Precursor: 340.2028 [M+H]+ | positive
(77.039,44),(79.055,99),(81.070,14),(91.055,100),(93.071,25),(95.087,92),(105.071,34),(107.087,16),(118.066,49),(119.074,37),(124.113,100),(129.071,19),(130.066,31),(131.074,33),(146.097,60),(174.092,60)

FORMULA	C20H25N3O2
FRAGMENTS	174.092 C11H12NO+, 146.097 C10H12N+, 124.113 C8H14N+, 118.066 C8H8N+, 95.087 C7H11+, 91.055 C7H7+, 79.055 C6H7+, 77.039 C6H5+
RDBE	10
SMILES	O=C(NCc1cccc(N2CCCC2=O)c1)N1CC2CC=CCC2C1
INSTRUMENT	Bruker timsTOF Pro 2
COLLISION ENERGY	60 eV
CCS	178.8
